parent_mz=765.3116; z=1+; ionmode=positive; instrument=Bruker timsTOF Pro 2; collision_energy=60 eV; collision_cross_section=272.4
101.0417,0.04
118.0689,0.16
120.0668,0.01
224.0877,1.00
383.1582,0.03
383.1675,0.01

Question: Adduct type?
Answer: [2M+H]+
Question: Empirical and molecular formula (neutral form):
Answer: C22H23FN2OS
Question: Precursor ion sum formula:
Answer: C44H47F2N4O2S2+
Question: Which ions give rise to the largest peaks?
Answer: 118.0689 C5H12NS+, 101.0417 C5H9S+
Question: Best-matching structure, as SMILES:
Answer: O=C(CCc1c(-c2ccccc2)[nH]c2ccc(F)cc12)NC1CCSCC1
Question: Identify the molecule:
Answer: 3-(5-fluoro-2-phenyl-1H-indol-3-yl)-N-(thian-4-yl)propanamide
